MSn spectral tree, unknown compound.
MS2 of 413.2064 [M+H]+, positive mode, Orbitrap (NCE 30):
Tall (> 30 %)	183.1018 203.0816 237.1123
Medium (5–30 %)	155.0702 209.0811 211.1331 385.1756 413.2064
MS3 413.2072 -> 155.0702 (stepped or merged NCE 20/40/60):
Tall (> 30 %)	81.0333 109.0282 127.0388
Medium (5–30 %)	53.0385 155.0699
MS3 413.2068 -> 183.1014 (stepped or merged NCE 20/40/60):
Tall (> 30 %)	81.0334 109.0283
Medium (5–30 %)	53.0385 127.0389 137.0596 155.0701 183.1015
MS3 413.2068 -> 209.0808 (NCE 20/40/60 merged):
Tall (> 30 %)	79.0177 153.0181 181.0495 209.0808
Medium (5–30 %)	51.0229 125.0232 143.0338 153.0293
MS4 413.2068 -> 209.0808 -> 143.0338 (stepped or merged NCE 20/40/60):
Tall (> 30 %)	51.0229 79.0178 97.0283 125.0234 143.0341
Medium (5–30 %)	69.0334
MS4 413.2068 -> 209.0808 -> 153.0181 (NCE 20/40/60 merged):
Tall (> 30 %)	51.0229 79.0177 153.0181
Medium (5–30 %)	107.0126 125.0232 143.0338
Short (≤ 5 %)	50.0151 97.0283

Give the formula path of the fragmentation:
C23H29N2O5+ -(C13H14N2O2)-> C10H15O3+
C23H29N2O5+ -(C12H16N2O)-> C11H13O4+ -(C4H8)-> C7H5O4+
Q: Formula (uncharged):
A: C23H28N2O5
Q: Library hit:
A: 3,4,5-triethoxy-N-[3-(2-oxopyrrolidin-1-yl)phenyl]benzamide
Q: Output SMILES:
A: c1(NC(=O)c2cc(OCC)c(OCC)c(OCC)c2)cccc(N2CCCC2=O)c1
